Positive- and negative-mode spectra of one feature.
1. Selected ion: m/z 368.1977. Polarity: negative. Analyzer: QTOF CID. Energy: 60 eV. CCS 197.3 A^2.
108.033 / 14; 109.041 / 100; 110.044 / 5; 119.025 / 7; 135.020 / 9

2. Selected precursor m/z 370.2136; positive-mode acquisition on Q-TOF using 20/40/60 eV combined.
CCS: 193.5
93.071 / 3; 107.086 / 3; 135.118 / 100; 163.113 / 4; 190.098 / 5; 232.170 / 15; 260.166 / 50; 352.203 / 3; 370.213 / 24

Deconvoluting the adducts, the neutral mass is 369.2050 from 368.1977 as [M-H]-, 369.2063 from 370.2136 as [M+H]+.
formula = C21H27N3O3
fragments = from the [M+H]+ precursor, 260.166 C16H22NO2+, 232.170 C15H22NO+, 190.098 C10H12N3O+, 163.113 C11H15O+, 135.118 C10H15+
smiles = O=C(Nc1cnccc1O)C1CCCN1C(=O)C12CC3CC(CC(C3)C1)C2
